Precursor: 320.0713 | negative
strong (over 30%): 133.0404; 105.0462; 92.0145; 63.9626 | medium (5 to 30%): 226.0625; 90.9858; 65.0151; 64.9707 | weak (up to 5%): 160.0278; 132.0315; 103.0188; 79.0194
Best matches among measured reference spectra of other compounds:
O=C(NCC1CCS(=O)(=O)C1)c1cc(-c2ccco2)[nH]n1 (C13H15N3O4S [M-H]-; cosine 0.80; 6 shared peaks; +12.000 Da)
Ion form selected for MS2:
[M-H]-
Candidate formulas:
C14H15N3O4S (+0.8 ppm), C9H18F2NO7P (-1.0 ppm), C11H16FN3O5S (-2.8 ppm), C19H12FNO3 (-4.8 ppm), C7H15F3N5O4P (-8.7 ppm); 72 CHNOPSFCl formulas within 10 ppm
Molecular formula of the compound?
C14H15N3O4S
Assigned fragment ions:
133.0404 C7H5N2O-, 105.0462 C6H5N2-, 63.9626 O2S-
Please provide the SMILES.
O=C(c1cc(-c2ccco2)[nH]n1)N1CC2CCS(=O)(=O)C2C1
Instrument:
Bruker timsTOF Pro 2
Collision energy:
60 eV
Collision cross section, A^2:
175.8
